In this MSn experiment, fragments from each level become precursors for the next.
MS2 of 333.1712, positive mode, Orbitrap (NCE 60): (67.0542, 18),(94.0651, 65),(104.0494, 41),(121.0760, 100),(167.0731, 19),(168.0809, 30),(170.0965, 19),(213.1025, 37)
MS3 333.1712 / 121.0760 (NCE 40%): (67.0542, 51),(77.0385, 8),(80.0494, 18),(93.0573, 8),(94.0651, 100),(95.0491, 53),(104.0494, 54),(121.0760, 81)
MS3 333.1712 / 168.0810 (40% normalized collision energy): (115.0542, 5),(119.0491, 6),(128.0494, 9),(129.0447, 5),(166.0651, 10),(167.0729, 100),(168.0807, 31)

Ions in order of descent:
C20H21N4O+, minus C13H12N2O gives C7H9N2+
C20H21N4O+, minus C8H11N3O gives C12H10N+
Question: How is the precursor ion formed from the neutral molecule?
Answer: [M+H]+
Question: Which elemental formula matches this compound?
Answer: C20H20N4O
Question: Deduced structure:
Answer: O=C(NC1CCc2nc[nH]c2C1)c1cc(C2CC2)nc2ccccc12
